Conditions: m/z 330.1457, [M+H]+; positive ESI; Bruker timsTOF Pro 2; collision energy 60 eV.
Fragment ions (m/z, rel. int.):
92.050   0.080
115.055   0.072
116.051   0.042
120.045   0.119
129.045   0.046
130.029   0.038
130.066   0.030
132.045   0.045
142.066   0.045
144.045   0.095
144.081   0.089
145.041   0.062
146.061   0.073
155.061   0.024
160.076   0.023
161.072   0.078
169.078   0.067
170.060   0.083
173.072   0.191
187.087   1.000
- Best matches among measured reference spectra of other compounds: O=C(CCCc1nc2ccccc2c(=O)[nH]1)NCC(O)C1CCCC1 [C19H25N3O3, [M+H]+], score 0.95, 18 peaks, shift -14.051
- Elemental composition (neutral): C17H19N3O4
- SMILES: O=C(O)C1CCCN1C(=O)CCCc1nc2ccccc2c(=O)[nH]1
